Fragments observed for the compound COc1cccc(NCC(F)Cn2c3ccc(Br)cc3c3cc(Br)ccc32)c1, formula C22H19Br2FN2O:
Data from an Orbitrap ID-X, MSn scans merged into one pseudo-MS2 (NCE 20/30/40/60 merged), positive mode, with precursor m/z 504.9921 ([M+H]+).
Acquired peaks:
strong (>30%): 136.0755 [C8H10NO+] 204.0809 244.9837 [C12H8BrN+]
medium (5-30%): 92.0254 [C6H4O+] 108.0567 [C7H8O+] 118.0649 [C8H8N+] 130.0649 [C9H8N+] 139.0541 140.0494 147.0678 [C9H9NO+] 162.0915 [C10H12NO+] 166.0653 182.0977 [C10H13FNO+] 203.0730 205.0888 256.9837 [C13H8BrN+] 284.0073 [C15H11BrN+]
weak (<5%): 146.0599 [C9H8NO+] 160.0757 [C10H10NO+] 303.0058 [C15H11BrFN+]
